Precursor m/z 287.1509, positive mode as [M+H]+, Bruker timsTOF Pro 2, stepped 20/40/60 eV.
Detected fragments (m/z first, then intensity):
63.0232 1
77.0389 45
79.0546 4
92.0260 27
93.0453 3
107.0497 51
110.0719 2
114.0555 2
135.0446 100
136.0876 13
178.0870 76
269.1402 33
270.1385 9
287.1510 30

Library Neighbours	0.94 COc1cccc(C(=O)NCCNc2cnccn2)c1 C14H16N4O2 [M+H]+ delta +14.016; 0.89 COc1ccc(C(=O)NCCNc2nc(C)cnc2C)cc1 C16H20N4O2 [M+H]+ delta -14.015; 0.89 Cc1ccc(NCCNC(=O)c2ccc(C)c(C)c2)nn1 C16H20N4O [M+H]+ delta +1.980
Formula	C15H18N4O2
Smiles	c1cc(OC)cc(C(=O)NCCNc2cncc(C)n2)c1
Name	3-methoxy-N-{2-[(6-methylpyrazin-2-yl)amino]ethyl}benzamide
